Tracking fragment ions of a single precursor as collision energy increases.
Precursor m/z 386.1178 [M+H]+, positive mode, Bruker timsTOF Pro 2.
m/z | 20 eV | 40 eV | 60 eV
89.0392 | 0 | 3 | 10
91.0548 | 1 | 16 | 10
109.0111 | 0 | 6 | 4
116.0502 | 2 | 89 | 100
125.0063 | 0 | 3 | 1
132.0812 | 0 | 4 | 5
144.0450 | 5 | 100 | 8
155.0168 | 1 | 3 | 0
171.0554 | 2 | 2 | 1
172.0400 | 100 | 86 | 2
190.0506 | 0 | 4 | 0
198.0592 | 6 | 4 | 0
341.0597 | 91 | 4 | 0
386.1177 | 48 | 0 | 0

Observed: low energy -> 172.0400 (C10H6NO2+) base peak; high energy -> 116.0502 (C8H6N+) base peak.
Q: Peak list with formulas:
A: 341.0597 C17H13N2O4S+; 172.0400 C10H6NO2+; 144.0450 C9H6NO+; 116.0502 C8H6N+; 91.0548 C7H7+
Q: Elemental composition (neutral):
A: C19H19N3O4S
Q: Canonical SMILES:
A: CN(C)S(=O)(=O)c1ccccc1CNC(=O)c1cc(O)nc2ccccc12
